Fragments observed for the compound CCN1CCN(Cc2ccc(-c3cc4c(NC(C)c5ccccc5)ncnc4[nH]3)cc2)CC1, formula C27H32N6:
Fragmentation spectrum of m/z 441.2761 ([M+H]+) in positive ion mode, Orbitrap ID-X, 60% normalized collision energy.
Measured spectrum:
224.1063 (9, C13H12N4+), 223.0984 (100, C13H11N4+), 206.0719 (8, C13H8N3+), 196.0873 (27, C12H10N3+), 105.0698 (44, C8H9+), 99.0915 (3, C5H11N2+), 86.0963 (6, C5H12N+), 79.0541 (2, C6H7+)
